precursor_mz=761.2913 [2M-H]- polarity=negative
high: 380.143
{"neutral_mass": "381.1489", "formula": "C21H20FN3O3", "precursor_ion": "C42H39F2N6O6-", "instrument": "Bruker timsTOF Pro 2", "collision_energy": "40 eV", "ccs": "270.0"}
